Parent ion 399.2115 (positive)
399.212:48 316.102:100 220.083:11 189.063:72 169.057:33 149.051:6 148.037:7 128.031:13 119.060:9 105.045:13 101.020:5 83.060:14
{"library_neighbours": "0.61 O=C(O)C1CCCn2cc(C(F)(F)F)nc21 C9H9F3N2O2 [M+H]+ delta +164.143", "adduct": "[M+H]+", "formula": "C18H25F3N6O", "smiles": "c1(C2CC(C(F)(F)F)n3nc(C(=O)N(CCC)CCC)cc3N2)cnn(C)c1", "instrument": "Orbitrap ID-X, MSn scans merged into one pseudo-MS2", "collision_energy": "stepped or merged NCE 20/30/40/45/60"}
